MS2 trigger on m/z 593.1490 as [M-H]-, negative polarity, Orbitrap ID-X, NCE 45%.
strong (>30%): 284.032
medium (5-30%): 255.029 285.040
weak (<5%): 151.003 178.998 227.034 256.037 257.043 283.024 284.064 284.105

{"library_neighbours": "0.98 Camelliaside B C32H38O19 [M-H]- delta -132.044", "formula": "C27H30O15", "fragments": "285.040 C15H9O6-; 284.032 C15H8O6-; 255.029 C14H7O5-", "rdbe": "13", "class": "Phenylpropanoids and polyketides > Flavonoids > Flavonoid glycosides", "smiles": "CC1OC(OC2C(Oc3c(-c4ccc(O)cc4)oc4cc(O)cc(O)c4c3=O)OC(CO)C(O)C2O)C(O)C(O)C1O", "name": "Kaempferol-3-glucorhamnoside", "reported_from": "Ginkgo biloba, Clitoria ternatea, among others"}
